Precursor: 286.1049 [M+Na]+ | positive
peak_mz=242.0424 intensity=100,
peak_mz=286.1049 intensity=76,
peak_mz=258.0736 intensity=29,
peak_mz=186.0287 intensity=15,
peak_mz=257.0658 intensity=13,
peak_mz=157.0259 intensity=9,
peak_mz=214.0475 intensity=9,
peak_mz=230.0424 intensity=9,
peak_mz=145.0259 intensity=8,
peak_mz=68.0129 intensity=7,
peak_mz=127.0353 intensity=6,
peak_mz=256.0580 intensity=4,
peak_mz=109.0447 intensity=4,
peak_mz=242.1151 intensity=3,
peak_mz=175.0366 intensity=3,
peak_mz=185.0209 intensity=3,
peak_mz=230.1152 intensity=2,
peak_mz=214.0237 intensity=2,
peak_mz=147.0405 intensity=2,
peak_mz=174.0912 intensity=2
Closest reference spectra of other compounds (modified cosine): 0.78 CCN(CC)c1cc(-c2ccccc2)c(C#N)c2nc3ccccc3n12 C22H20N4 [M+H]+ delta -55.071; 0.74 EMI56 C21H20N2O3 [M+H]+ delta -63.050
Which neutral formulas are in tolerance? C14H17NO4 (-0.3 ppm), C7H17N7O2S (-2.9 ppm), C9H18ClN5O2 (+3.0 ppm), C11H18FNO5 (-4.6 ppm), C7H14F5N5 (-4.8 ppm); 9 CHNOPSFCl formulas within 5 ppm
What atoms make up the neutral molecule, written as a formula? C14H17NO4
For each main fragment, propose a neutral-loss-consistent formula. 258.0736 C12H13NNaO4+, 257.0658 C12H12NNaO4+, 230.0424 C10H9NNaO4+, 214.0475 C10H9NNaO3+, 157.0259 C8H6NaO2+
Proposed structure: CC(C)(C)OC(=O)N1Cc2ccccc2C1C(=O)O
Instrument: Orbitrap ID-X, MSn scans merged into one pseudo-MS2
Collision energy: merged NCE 20/40/45/60
